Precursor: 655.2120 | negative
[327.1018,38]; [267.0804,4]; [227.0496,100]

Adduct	[2M-H]-
Neutral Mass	328.1093
Formula	C14H20N2O5S
Smiles	c1(C(=O)NC(C)(C)CC(=O)O)ccc(S(=O)(=O)N(C)C)cc1
Instrument	Bruker timsTOF Pro 2
Collision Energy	60 eV
Ccs	238.8
